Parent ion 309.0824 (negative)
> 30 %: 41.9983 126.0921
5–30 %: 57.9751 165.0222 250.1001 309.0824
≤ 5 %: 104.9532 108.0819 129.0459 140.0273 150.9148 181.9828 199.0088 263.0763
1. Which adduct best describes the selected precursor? [M-H]-
2. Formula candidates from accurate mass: C17H20Cl2O (+1.8 ppm), C7H18Cl2F2N6O (+3.1 ppm), C15H19ClN2OS (-3.2 ppm), C9H18ClF3N2O4 (-3.4 ppm), C12H22O5S2 (-3.8 ppm); 30 CHNOPSFCl formulas within 5 ppm
3. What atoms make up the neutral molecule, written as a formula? C15H19ClN2OS
4. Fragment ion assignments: 126.0921 C7H12NO-; 57.9751 CNS-; 41.9983 CNO-
5. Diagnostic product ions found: 41.9983 = cyanate
6. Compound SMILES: Cc1ccc(NC(=S)NC(=O)C2CCCCC2)cc1Cl
7. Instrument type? Orbitrap ID-X, MSn scans merged into one pseudo-MS2
8. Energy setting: merged NCE 20/30/40/60
